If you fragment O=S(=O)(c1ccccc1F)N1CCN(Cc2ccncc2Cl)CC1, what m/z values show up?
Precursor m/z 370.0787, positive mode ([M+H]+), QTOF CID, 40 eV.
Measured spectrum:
# S [over 30%]
169.0531 [C8H10ClN2+], 176.1187 [C10H14N3+]
# M [5 to 30%]
126.0109 [C6H5ClN+], 257.0759, 114.0109 [C5H5ClN+], 97.0766 [C5H9N2+]
# W [up to 5%]
210.0799, 211.0872, 119.0610
CCS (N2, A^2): 181.9
